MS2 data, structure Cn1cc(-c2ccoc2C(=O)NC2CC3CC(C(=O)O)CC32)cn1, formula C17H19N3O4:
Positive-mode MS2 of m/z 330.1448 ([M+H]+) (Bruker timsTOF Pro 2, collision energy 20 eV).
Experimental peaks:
strong (>30%): 175.051 [C9H7N2O2+] 192.078 [C9H10N3O2+] 284.140 [C16H18N3O2+] 312.136 [C17H18N3O3+] 330.146 [C17H20N3O4+]
medium (5-30%): 218.093 [C11H12N3O2+]
